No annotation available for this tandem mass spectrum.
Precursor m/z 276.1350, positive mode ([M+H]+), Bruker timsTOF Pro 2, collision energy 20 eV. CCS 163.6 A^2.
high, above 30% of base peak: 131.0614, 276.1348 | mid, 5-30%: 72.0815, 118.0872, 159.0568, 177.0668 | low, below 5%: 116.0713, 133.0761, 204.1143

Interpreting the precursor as [M+H]+ gives M = 276.1350 - 1.0073, i.e. 275.1277 Da.
Candidates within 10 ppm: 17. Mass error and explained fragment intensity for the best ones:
C6H19ClFN7O2 +1.6 ppm, 23%
C14H17N3O3 +2.7 ppm, 98%
C10H21F3NO2P +5.5 ppm, 41%
C12H14FN7 -6.4 ppm, 64%
C8H18N7O2P +6.4 ppm, 41%
The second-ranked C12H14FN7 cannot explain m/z 118.0872, whereas C14H17N3O3 assigns it as C5H12NO2+.
We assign C14H17N3O3, which fits the MS/MS peaks best (+2.7 ppm; RDBE = 8).
What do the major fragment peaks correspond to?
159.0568 C9H7N2O+, loss of C5H11NO2
131.0614 C8H7N2+, loss of C6H11NO3
118.0872 C5H12NO2+, loss of C9H6N2O
72.0815 C4H10N+, loss of C10H8N2O3
Fragment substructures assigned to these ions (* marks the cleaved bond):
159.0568 *C(=O)Cc1cnn2ccccc12
131.0614 *Cc1cnn2ccccc12
118.0872 *N(CC)C(C)C(=O)O
72.0815 *C(C)N(*)CC
All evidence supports C14H17N3O3 with the connectivity CCN(C(=O)Cc1cnn2ccccc12)C(C)C(=O)O.
